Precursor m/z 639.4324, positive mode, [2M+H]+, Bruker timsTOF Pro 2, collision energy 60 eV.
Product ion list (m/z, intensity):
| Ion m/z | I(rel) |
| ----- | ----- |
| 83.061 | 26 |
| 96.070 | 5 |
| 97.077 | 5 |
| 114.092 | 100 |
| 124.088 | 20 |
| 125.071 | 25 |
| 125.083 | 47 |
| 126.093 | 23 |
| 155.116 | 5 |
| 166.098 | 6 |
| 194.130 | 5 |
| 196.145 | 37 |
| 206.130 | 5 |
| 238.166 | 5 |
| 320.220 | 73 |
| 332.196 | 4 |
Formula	C15H25N7O
Groups	secondary amine; tertiary amine; morpholine; imidazole
Smiles	CCN1CCOC(CNCc2cnnn2C)C1c1cncn1C
